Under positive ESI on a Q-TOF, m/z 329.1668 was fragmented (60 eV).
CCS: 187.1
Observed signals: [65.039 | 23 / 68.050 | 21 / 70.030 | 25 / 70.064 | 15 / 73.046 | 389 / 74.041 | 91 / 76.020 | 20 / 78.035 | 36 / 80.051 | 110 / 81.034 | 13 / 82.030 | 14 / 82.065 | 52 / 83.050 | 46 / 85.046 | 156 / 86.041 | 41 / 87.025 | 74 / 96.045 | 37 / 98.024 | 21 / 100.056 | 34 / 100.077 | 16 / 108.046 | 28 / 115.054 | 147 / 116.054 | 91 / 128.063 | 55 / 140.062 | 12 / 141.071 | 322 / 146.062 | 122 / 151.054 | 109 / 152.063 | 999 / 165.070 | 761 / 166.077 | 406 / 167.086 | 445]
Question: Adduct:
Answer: [M+H]+
Question: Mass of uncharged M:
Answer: 328.1587
Question: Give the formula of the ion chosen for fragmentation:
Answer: C19H22FN2O2+
Question: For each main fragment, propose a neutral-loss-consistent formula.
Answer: 167.086 C13H11+, 166.077 C13H10+, 165.070 C13H9+
Question: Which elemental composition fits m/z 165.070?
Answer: C13H9+
Question: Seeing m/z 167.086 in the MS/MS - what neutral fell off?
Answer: C6H11FN2O2
Question: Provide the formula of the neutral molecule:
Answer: C19H21FN2O2
Question: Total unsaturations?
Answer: 10
Question: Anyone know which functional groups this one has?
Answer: alcohol, urea, benzene ring, pyrrolidine
Question: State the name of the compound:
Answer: 3-fluoro-3-(hydroxymethyl)-N-[(1R,2S)-2-(naphthalen-2-yl)cyclopropyl]pyrrolidine-1-carboxamide
Question: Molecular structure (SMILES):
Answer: O=C(NC1CC1c1ccc2ccccc2c1)N1CCC(F)(CO)C1
